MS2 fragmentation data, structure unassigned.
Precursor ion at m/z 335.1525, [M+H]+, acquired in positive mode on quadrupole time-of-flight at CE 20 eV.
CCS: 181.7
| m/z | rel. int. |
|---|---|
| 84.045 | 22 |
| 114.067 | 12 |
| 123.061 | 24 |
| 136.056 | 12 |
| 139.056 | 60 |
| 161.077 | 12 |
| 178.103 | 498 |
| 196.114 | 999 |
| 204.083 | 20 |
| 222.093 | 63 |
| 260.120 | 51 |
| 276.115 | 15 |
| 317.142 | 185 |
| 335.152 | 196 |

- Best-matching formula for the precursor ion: C16H20FN4O3+
- Can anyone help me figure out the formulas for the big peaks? 317.142 C16H18FN4O2+, 222.093 C12H13FNO2+, 196.114 C11H15FNO+, 178.103 C11H13FN+, 139.056 C8H8FO+
- Elemental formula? C16H19FN4O3
- RDBE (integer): 9
- Candidate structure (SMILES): Cc1nonc1CNC(=O)N1CC(C)OC(c2ccc(F)cc2)C1
- Record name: 2-(4-fluorophenyl)-6-methyl-N-[(4-methyl-1,2,5-oxadiazol-3-yl)methyl]morpholine-4-carboxamide
